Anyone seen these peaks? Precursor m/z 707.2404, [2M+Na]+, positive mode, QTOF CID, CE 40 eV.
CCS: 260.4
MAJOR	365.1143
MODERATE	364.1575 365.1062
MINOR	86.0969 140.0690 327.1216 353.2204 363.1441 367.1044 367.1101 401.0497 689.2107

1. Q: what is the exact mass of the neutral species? 342.1249
2. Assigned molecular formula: C15H22N2O5S
3. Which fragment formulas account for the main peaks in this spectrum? 365.1143 C15H22N2NaO5S+, 86.0969 C5H12N+
4. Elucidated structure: O=S(=O)(NC(C)C)c1ccc(C(=O)NCC(C)(C)C(=O)O)cc1
